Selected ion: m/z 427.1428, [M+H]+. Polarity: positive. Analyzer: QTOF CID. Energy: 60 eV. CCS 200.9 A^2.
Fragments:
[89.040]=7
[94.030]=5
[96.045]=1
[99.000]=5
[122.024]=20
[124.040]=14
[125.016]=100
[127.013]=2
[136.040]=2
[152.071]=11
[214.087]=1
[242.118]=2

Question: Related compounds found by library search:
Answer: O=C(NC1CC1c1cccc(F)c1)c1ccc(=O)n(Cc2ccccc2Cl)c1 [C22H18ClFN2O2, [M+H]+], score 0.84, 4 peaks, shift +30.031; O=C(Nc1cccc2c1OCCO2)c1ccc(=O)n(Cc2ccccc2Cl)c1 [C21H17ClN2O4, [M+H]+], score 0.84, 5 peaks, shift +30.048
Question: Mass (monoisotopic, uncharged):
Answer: 426.1346
Question: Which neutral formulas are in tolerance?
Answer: C23H23ClN2O4 (+2.1 ppm), C22H18N8S (-4.7 ppm), C17H28ClFN2O5S (-8.5 ppm), C24H24FO4P (-9.6 ppm); 229 CHNOPSFCl formulas within 10 ppm
Question: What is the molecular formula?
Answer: C23H23ClN2O4
Question: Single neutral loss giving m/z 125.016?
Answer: C16H18N2O4
Question: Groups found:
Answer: amide; benzene ring; pyridine; aryl chloride
Question: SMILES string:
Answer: CCOc1ccc(OCC)c(NC(=O)c2ccc(=O)n(Cc3ccccc3Cl)c2)c1
